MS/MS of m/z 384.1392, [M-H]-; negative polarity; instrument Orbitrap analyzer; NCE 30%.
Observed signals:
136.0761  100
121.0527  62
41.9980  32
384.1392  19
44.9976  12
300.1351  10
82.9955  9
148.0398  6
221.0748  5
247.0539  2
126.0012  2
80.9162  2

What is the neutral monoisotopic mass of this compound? 385.1460. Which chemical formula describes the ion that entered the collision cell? C20H22N3O3S-. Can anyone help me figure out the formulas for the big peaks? 300.1351 C16H18N3O3-; 136.0761 C8H10NO-; 121.0527 C7H7NO-; 82.9955 C4H3S-; 41.9980 CNO-. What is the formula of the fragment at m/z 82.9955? C4H3S-. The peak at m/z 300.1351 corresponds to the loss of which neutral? C4H4S. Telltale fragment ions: 41.9980 = cyanate. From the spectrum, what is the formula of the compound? C20H23N3O3S. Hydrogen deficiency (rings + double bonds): 11. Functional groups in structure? amide, methoxy, urea, benzene ring, piperidine, pyrrolidine, thiophene. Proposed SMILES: COc1ccc(C)cc1NC(=O)N1CC2CC(NC(=O)c3cccs3)C1C2.
